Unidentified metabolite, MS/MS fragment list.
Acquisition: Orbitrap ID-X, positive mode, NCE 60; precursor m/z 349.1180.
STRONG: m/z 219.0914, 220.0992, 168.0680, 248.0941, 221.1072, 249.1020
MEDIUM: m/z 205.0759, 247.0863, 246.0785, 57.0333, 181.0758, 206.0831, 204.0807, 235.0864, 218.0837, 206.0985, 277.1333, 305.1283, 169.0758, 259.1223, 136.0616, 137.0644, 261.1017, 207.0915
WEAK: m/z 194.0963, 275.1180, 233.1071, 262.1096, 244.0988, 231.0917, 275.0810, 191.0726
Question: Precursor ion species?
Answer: [M+H]+
Question: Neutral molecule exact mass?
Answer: 348.1110
Question: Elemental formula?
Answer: C20H16N2O4
Question: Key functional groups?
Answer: lactone, alcohol, benzene ring, pyridine
Question: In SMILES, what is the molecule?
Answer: c1cccc2nc3c(cc12)Cn1c-3cc2c(c1=O)COC(=O)C2(O)CC
Question: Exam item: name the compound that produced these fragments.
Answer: camptothecin
Question: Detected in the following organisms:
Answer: Camptotheca acuminata, Nothapodytes nimmoniana, among others
